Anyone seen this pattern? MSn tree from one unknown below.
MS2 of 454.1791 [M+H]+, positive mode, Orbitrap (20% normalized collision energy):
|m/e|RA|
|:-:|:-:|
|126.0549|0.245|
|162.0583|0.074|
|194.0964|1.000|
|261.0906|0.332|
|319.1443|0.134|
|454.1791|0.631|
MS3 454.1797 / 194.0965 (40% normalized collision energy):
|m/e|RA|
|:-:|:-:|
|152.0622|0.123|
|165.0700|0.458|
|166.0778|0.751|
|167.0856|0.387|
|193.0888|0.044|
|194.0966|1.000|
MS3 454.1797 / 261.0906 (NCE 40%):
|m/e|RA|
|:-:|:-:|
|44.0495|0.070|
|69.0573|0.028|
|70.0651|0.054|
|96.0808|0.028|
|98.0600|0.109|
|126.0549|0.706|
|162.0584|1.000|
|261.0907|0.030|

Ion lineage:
C24H28N3O4S+, minus C10H16N2O4S gives C14H12N+
C24H28N3O4S+, minus C14H11N gives C10H17N2O4S+
- Deduce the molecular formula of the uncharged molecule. C24H27N3O4S
- Predicted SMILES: O=C(NCCN1CCS(=O)(=O)CC1)C1CC(=O)N(c2ccc3c(c2)Cc2ccccc2-3)C1
